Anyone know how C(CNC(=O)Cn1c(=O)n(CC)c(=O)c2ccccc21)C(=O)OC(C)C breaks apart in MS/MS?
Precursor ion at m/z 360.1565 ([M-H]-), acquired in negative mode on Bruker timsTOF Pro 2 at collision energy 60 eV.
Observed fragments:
104.051:5 118.031:5 131.036:8 131.040:3 132.044:14 145.039:37 148.075:4 159.030:9 161.037:88[C8H5N2O2-] 173.074:6[C10H9N2O-] 174.056:12[C10H8NO2-] 189.067:100[C10H9N2O2-]
CCS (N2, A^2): 186.2
